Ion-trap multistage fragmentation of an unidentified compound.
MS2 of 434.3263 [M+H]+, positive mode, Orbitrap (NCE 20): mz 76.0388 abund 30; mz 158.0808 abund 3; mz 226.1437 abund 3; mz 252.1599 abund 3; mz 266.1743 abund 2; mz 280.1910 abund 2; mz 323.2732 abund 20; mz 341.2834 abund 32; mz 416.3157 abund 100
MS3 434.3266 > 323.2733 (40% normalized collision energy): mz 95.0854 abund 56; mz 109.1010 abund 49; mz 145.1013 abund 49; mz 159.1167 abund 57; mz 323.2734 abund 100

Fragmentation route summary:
C26H44NO4+ -(C2H9NO4)-> C24H35+
- Suggest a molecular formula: C26H43NO4
- Inferred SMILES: CC(CCC(=O)NCC(=O)O)C1CCC2C3CCC4CC(O)CCC4(C)C3CCC12C
- Record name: Glycolithocholic acid
- Most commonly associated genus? Homo
